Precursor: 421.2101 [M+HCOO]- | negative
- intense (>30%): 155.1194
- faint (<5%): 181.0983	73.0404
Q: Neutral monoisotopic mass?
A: 376.2111
Q: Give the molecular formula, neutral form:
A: C19H28N4O4
Q: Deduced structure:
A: CNC(=O)COc1ccc(CNC(=O)NCC(=O)NC2CCCCC2)cc1
Q: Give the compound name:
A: 2-{4-[({[(cyclohexylcarbamoyl)methyl]carbamoyl}amino)methyl]phenoxy}-N-methylacetamide
Q: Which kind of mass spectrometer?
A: Bruker timsTOF Pro 2
Q: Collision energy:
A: 60 eV
Q: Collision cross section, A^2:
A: 197.9
